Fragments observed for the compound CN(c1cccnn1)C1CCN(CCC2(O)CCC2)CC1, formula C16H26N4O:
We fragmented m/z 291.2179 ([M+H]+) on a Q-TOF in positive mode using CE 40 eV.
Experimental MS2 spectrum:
| m/z | rel. int. |
|---|---|
| 84.0810 | 479 |
| 96.0813 | 441 |
| 112.1126 | 987 |
| 114.0919 | 999 |
| 162.1030 | 266 |
| 176.1188 | 241 |
| 180.1386 | 198 |
| 182.1542 | 814 |
Ion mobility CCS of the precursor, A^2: 165.8
